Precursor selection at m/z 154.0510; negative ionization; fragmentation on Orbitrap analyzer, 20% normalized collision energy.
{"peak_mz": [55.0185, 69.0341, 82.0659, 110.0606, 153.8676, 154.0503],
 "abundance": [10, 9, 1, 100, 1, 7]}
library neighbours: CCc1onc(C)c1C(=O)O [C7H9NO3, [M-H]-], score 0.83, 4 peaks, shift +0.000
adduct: [M-H]-
neutral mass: 155.0582
formula: C7H9NO3
fragments: 110.0606 C6H8NO-
groups: carboxylic acid
smiles: CCc1nc(C)c(C(=O)O)o1
